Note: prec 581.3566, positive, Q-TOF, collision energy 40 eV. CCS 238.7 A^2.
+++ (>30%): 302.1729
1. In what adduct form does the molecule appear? [2M+Na]+
2. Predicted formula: C16H25NO3
